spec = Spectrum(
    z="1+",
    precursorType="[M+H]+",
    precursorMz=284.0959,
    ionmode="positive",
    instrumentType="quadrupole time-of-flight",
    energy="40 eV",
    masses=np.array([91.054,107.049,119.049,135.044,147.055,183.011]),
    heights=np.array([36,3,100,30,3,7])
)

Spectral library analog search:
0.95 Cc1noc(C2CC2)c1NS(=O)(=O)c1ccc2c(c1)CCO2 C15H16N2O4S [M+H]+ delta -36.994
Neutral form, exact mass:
283.0878
What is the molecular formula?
C13H17NO4S
Groups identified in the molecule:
sulfonamide; benzene ring; morpholine
Any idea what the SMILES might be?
CC1CN(S(=O)(=O)c2ccc3c(c2)CCO3)CCO1
